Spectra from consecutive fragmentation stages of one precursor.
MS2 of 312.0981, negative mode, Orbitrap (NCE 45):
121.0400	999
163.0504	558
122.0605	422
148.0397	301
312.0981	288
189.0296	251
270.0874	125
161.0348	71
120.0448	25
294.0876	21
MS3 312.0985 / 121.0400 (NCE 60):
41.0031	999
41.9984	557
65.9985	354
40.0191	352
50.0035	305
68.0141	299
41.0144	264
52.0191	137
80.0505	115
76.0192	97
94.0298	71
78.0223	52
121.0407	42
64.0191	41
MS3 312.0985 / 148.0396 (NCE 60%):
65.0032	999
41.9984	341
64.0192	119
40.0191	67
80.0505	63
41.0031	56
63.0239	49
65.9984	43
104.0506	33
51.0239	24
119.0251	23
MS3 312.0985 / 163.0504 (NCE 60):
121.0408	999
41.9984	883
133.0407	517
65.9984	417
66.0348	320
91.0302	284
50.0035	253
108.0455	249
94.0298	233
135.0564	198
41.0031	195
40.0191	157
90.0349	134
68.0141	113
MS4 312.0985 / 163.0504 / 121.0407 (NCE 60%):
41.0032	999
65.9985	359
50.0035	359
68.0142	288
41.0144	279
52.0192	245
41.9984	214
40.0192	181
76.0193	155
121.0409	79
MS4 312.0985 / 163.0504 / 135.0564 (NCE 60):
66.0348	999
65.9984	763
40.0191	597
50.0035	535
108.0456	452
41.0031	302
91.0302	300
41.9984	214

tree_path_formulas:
C16H14N3O4-, minus C10H9NO3 gives C6H5N2O-
C16H14N3O4-, minus C8H8N2O2 gives C8H6NO2-
C16H14N3O4-, minus C8H7NO2 gives C8H7N2O2-, minus C2H2O gives C6H5N2O-
C16H14N3O4-, minus C8H7NO2 gives C8H7N2O2-, minus CO gives C7H7N2O-
Adduct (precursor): [M-H]-
Composition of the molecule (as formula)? C16H15N3O4
Can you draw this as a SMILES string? Cc1cc(C)c(C(=O)Nc2ccc3c(c2)NC(=O)CO3)c(=O)[nH]1
